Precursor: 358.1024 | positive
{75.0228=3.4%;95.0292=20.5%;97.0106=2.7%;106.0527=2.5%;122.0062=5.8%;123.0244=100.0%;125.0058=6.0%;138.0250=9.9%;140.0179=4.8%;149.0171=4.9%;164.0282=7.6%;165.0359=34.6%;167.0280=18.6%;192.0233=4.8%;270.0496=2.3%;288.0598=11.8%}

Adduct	[M+H]+
Formula	C18H16FN3O2S
Rdbe	12
Smiles	CCCC(=O)Nc1nc2ccc(NC(=O)c3ccccc3F)cc2s1
Instrument	Bruker timsTOF Pro 2
Collision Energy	60 eV
Ccs	189.4
